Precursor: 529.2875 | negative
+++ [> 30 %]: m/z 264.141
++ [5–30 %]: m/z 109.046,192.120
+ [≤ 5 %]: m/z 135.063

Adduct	[2M-H]-
Formula	C15H20FNO2
Precursor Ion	C30H39F2N2O4-
Fragments	264.141 C15H19FNO2-; 192.120 C12H15FN-; 109.046 C7H6F-
Smiles	O=C(O)CCN1CCC(Cc2ccc(F)cc2)CC1
Name	3-{4-[(4-fluorophenyl)methyl]piperidin-1-yl}propanoic acid
Instrument	Bruker timsTOF Pro 2
Collision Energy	stepped 20/40/60 eV
Ccs	231.4
